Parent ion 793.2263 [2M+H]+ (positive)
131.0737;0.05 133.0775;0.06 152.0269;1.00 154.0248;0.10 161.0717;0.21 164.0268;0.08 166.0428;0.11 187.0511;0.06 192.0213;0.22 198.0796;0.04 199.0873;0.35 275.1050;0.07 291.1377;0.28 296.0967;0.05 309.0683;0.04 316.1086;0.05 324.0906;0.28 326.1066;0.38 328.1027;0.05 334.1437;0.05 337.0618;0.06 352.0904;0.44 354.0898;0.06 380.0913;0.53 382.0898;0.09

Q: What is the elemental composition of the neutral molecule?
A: C19H17ClN6O2
Q: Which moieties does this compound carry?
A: amide, urea, benzene ring, aryl chloride
Q: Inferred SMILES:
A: Cc1c(C(=O)Nc2ccc3c(c2)N(C(N)=O)CC3)nnn1-c1ccccc1Cl
Q: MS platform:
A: Bruker timsTOF Pro 2
Q: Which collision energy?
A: 60 eV
Q: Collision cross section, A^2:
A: 279.3
